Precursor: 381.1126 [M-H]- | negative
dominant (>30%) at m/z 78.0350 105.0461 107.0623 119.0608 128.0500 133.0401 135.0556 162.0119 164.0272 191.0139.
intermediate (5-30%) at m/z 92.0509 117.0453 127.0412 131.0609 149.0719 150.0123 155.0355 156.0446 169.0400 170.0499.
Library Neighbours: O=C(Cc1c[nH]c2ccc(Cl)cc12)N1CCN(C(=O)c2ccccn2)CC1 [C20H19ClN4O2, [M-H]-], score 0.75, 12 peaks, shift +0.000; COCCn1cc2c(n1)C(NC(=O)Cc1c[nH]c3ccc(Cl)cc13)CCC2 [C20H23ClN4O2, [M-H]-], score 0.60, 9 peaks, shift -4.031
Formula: C20H19ClN4O2
Fragments: 164.0272 C9H7ClN-, 162.0119 C9H5ClN-, 135.0556 C7H7N2O-, 133.0401 C7H5N2O-, 128.0500 C9H6N-, 107.0623 C6H7N2-, 105.0461 C6H5N2-, 78.0350 C5H4N-
Groups: amide; benzene ring; pyridine; indole; piperazine; aryl chloride
Smiles: O=C(Cc1c[nH]c2cccc(Cl)c12)N1CCN(C(=O)c2ccccn2)CC1
Instrument: Bruker timsTOF Pro 2
Collision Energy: 60 eV
Ccs: 185.1
